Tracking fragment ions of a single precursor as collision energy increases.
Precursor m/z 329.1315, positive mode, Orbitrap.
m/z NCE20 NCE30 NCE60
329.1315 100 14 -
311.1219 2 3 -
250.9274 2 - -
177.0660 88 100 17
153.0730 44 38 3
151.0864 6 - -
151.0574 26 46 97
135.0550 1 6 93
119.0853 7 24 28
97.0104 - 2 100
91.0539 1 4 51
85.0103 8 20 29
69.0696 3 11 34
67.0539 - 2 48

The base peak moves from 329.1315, C18H21N2O2S+, at the lowest energy to 97.0104, C5H5S+, at the highest.
Q: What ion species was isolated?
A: [M+H]+
Q: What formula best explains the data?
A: C18H20N2O2S
Q: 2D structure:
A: CC(=O)Nc1cccc(NC(=O)C2(c3cccs3)CCCC2)c1
